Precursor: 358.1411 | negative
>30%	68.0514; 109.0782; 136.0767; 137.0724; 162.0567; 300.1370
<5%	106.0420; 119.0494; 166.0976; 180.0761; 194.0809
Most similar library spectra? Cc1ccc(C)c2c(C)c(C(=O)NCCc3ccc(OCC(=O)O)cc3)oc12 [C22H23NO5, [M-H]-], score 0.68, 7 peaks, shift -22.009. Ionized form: [M-H]-. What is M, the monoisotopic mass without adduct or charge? 359.1481. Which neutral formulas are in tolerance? C14H17F4N7 (+0.6 ppm), C18H21N3O5 (+0.7 ppm), C19H25N3S2 (-1.7 ppm), C14H25F3NO4P (+2.9 ppm); 71 CHNOPSFCl formulas within 10 ppm. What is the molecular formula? C18H21N3O5. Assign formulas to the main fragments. 300.1370 C16H18N3O3-, 162.0567 C9H8NO2-, 137.0724 C7H9N2O-, 136.0767 C8H10NO-, 109.0782 C6H9N2-. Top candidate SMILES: Cc1nn(C)c(=O)c(C(=O)NCCc2ccc(OCC(=O)O)cc2)c1C. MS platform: Bruker timsTOF Pro 2. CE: 40 eV. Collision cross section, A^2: 181.0.
